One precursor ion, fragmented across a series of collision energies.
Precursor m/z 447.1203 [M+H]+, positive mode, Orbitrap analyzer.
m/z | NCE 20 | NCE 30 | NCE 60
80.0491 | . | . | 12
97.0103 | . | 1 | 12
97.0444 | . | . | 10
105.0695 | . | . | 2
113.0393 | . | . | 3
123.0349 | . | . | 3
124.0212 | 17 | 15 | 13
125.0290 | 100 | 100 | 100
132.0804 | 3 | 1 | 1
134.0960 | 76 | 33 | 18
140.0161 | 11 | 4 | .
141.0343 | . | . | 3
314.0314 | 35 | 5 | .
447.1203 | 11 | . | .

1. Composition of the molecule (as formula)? C22H23FN2O3S2
2. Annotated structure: COc1ccc(F)cc1S(=O)(=O)NCC(c1cccs1)N1CCc2ccccc2C1
